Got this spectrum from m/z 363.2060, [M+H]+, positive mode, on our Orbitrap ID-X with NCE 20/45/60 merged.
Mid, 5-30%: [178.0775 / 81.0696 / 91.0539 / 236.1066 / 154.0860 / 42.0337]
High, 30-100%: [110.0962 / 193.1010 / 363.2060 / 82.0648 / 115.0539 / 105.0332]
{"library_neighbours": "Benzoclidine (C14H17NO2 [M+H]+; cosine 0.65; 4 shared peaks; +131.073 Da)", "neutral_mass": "362.1994", "formula": "C23H26N2O2", "fragments": "236.1066 C16H14NO+, 193.1010 C15H13+, 178.0775 C14H10+, 115.0539 C9H7+, 110.0962 C7H12N+, 91.0539 C7H7+, 82.0648 C5H8N+, 81.0696 C6H9+", "diagnostic_ions": "91.0539 = benzyl/tropylium", "class": "Organoheterocyclic compounds > Tetrahydroisoquinolines > 1-phenyltetrahydroisoquinolines", "name": "Solifenacin", "smiles": "O=C(OC1CN2CCC1CC2)N1CCc2ccccc2C1c1ccccc1"}
